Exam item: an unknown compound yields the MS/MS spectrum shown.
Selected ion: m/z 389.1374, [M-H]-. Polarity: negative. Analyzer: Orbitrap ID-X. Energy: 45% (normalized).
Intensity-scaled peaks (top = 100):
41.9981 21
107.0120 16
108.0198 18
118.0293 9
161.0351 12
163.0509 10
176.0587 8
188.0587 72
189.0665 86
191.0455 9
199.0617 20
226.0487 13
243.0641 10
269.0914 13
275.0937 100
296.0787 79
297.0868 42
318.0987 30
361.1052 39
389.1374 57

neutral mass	390.1440
fragments	361.1052 C18H13N6O3-; 297.0868 C14H11N5O3-; 296.0787 C14H10N5O3-; 199.0617 C10H7N4O-; 189.0665 C10H9N2O2-; 108.0198 C4H2N3O-; 107.0120 C4HN3O-; 41.9981 CNO-
formula	C20H18N6O3
smiles	CCn1c(=O)[nH]c2cc(C(=O)Nc3cnn(Cc4cccnc4)c3)ccc2c1=O
